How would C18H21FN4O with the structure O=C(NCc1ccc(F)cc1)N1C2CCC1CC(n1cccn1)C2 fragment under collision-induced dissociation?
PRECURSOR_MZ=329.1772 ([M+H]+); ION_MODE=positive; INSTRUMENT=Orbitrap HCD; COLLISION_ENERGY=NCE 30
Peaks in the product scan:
s (30-100%): [204.1132 [C11H14N3O+] 110.0963 [C7H12N+]]
m (5-30%): [93.0698 [C7H9+] 109.0447 [C7H6F+] 69.0446 [C3H5N2+] 153.1022 [C8H13N2O+] 178.1340 [C10H16N3+]]
w (0-5%): [312.1509 [C18H19FN3O+] 329.1765 [C18H22FN4O+]]
